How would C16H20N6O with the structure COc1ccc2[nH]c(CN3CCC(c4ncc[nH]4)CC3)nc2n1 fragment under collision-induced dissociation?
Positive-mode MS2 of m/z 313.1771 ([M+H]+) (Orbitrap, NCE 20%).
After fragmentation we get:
m/z	Relative intensity
152.1179	100.0
313.1767	33.7
164.1180	29.1
162.0660	16.0
